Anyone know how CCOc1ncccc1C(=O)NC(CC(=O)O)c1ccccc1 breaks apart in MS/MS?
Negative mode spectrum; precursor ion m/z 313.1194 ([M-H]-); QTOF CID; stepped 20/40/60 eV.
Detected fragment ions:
94.0302/64
137.0360/393
165.0669/683
285.0877/93
313.1193/999
CCS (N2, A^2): 178.1
